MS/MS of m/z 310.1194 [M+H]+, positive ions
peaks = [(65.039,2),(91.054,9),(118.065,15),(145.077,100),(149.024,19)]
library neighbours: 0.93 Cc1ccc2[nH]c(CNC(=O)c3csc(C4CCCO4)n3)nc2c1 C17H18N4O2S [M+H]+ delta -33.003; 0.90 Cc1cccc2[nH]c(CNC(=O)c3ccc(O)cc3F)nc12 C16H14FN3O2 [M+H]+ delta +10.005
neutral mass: 309.1113
formula: C17H15N3O3
fragments: 149.024 C8H5O3+; 145.077 C9H9N2+; 118.065 C8H8N+; 91.054 C7H7+
rdbe: 12
smiles: Cn1nc(CNC(=O)c2ccc3c(c2)OCO3)c2ccccc21
instrument: Orbitrap ID-X
collision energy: NCE 60
